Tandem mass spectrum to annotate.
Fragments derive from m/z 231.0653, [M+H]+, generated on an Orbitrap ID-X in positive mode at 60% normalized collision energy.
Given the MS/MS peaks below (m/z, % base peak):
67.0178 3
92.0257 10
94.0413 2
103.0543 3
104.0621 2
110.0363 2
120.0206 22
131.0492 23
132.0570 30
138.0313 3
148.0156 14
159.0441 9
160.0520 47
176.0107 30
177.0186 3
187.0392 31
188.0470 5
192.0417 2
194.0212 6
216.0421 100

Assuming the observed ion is [M+H]+, M is 231.0653 - 1.0073 = 230.0580 Da.
10 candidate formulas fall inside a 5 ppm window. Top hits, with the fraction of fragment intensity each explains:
C13H10O4 +0.5 ppm, 98%
C5H12ClFN4O3 -0.8 ppm, 58%
C11H12F2OS +1.4 ppm, 74%
C6H10N6O2S -2.5 ppm, 34%
C7H11N4O3P +5.0 ppm, 59%
C11H12F2OS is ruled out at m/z 159.0441, a fragment that C13H10O4 explains as C10H7O2+.
Note: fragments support C13H10O4 best. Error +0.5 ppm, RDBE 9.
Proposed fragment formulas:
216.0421 C12H8O4+, loss of a methyl radical (CH3)
188.0470 C11H8O3+, loss of C2H3O
187.0392 C11H7O3+, loss of C2H4O
159.0441 C10H7O2+, loss of C3H4O2
For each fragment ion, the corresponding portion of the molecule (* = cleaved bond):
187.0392 *c1cc(=O)c2c(*)c3ccoc3cc2o1
It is Visnagin, C13H10O4; SMILES string COc1c2ccoc2cc2oc(C)cc(=O)c12.
NPClassifier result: Polyketides; Chromanes; Chromones
Which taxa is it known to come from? Ammi visnaga, Pimpinella wallichiana and 1 more
